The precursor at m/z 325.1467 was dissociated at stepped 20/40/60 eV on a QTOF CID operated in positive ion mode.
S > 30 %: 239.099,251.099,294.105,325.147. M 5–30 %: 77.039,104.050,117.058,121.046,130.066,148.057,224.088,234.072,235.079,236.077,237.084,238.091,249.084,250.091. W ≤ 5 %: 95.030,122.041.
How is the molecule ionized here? [M+H]+. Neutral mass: 324.1386. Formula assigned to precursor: C18H18FN4O+. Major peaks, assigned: 294.105 C17H13FN3O+, 251.099 C16H12FN2+, 250.091 C16H11FN2+, 239.099 C15H12FN2+, 238.091 C15H11FN2+. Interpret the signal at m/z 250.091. C16H11FN2+. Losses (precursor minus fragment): CH5N (methylamine) to 294.105. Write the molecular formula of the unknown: C18H17FN4O. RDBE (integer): 12. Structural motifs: urea, benzene ring, pyrazole, aryl fluoride. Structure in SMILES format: CNC(=O)NCc1cn(-c2ccccc2)nc1-c1ccc(F)cc1. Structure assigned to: 1-{[3-(4-fluorophenyl)-1-phenyl-1H-pyrazol-4-yl]methyl}-3-methylurea.
